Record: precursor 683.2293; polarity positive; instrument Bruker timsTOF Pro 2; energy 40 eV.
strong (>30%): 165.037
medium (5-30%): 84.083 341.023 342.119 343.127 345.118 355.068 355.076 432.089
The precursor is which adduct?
[2M+H]+
MONOISOTOPIC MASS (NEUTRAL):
341.1119
Formula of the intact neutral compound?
C16H23NO3S2
Anyone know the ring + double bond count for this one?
6
Elucidated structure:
CS(=O)(=O)CC1CCCCN1C(=O)c1csc2c1CCCC2
